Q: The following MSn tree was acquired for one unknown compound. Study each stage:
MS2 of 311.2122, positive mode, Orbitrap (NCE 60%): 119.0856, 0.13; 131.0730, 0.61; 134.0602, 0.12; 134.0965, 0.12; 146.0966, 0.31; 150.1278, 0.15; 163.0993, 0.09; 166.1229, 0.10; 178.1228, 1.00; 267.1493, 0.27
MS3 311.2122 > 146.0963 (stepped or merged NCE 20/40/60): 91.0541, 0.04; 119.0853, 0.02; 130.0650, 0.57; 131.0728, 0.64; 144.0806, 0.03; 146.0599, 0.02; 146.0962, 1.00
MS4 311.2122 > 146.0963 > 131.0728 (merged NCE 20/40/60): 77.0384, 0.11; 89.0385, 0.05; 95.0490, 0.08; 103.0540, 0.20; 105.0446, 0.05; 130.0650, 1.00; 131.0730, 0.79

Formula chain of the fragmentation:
C20H27N2O+ -(C10H15NO)-> C10H12N+ -(CH3)-> C9H9N+
adduct	[M+H]+
formula	C20H26N2O
smiles	CCN(CC)c1ccc(C=Nc2c(C)cc(C)cc2C)c(O)c1
name	5-(diethylamino)-2-[(mesitylimino)methyl]phenol
